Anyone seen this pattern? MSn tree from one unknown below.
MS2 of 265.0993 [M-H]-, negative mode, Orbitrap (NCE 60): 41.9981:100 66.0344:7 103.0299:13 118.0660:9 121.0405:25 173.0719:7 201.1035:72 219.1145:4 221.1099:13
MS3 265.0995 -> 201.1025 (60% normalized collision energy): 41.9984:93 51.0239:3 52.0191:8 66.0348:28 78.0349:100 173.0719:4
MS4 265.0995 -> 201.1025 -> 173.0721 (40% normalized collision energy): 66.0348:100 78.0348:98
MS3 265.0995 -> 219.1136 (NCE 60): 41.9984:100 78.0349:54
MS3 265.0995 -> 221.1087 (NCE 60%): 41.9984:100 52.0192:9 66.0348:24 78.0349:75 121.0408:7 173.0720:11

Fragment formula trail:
C13H14FN2O3- -(CHFO2)-> C12H13N2O- -(C2H4)-> C10H9N2O-
C13H14FN2O3- -(CO2)-> C12H14FN2O-
Formula	C13H15FN2O3
Smiles	C(=O)(O)c1cncc(C(=O)NC2CCCCC2F)c1
